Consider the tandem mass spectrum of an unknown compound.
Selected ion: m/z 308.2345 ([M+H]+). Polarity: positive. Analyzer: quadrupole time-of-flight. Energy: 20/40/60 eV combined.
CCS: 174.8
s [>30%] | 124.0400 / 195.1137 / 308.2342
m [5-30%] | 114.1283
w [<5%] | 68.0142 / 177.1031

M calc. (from [M+H]+): 308.2345 - 1.0073 = 307.2272 Da
Candidate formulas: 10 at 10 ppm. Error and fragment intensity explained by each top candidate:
C10H29N9S +1.8 ppm, 11%
C17H29N3O2 +4.1 ppm, 99%
C12H30ClN7 +6.8 ppm, 11%
C12H27F2N7 -7.7 ppm, 11%
C22H29N -9.0 ppm, 11%
Annotation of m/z 124.0400 as C6H6NO2+ requires C17H29N3O2; C22H29N cannot supply it.
The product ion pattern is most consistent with C17H29N3O2 (mass error +4.1 ppm, RDBE 5).
Explained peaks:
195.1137 C10H15N2O2+, loss of C7H15N
124.0400 C6H6NO2+, loss of C11H24N2
114.1283 C7H16N+, loss of C10H14N2O2
Bond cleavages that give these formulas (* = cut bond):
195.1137 *C(C)(C)CNC(=O)c1ncoc1CC
124.0400 *C(=O)c1ncoc1CC
114.1283 *N1CCCC(CC)C1
What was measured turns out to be CCc1ocnc1C(=O)NCC(C)(C)N1CCCC(CC)C1, i.e. C17H29N3O2.
